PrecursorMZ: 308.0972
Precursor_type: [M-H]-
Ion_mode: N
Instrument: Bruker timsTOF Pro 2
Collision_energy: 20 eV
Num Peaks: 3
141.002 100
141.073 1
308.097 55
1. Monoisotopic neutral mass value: 309.1035
2. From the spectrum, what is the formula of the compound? C15H19NO4S
3. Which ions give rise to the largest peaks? 141.002 C6H5O2S-
4. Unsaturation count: 7
5. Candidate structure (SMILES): O=C(O)C1CC2CCCCC2N1S(=O)(=O)c1ccccc1
